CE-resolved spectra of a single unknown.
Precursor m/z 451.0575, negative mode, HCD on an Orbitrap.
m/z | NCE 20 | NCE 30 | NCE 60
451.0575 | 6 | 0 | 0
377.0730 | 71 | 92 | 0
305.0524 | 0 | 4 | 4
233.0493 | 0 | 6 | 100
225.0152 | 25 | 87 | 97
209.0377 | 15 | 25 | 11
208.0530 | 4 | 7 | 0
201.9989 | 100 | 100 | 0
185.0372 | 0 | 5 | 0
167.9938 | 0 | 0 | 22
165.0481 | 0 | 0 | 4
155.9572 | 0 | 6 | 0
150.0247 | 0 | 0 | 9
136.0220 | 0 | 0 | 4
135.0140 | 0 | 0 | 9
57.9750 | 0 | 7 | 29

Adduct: [M-H]-
Formula: C18H20N4O4S3
Smiles: CCOC(=O)Cc1csc(NC(=O)CSc2nc3sc(C)c(C)c3c(=O)n2C)n1
